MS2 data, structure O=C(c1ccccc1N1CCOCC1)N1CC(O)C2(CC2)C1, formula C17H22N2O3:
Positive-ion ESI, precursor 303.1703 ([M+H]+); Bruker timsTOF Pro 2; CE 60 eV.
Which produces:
77.040 ... 45 C6H5+ / 91.055 ... 76 / 105.034 ... 32 C7H5O+ / 115.055 ... 54 C9H7+ / 117.058 ... 100 C8H7N+ / 132.081 ... 35 C9H10N+ / 143.074 ... 34 C10H9N+ / 144.081 ... 46 C10H10N+
